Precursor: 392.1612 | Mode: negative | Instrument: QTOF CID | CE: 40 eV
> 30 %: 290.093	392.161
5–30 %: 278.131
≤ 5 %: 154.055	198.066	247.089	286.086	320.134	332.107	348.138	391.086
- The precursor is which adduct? [M-H]-
- Which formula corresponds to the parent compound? C22H23N3O4
- Can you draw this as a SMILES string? COc1ccccc1-c1cc(NC(=O)C2COCCO2)n(-c2ccc(C)cc2)n1
